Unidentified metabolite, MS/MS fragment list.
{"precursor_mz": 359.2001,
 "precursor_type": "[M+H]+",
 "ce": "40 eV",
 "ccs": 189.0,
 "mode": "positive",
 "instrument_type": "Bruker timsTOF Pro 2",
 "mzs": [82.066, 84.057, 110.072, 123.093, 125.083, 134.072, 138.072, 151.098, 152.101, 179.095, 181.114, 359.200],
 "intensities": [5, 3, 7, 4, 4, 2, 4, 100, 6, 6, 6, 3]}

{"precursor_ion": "C18H24FN6O+", "formula": "C18H23FN6O", "rdbe": "10", "smiles": "Cc1nnc2n1CC(C(=O)N1CCN(c3ccccc3F)CC1)N(C)C2"}
